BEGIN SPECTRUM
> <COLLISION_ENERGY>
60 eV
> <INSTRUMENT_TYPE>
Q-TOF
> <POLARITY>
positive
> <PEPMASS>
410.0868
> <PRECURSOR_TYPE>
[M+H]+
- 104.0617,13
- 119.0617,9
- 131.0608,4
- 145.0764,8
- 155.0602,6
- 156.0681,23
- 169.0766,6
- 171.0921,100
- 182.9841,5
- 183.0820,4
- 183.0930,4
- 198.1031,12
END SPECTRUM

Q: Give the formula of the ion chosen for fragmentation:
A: C21H21BrN3O+
Q: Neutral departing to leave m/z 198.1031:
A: C9H9BrO
Q: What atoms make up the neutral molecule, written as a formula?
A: C21H20BrN3O
Q: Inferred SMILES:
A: CC(C(=O)N1CC=C(c2c[nH]c3ncccc23)CC1)c1cccc(Br)c1
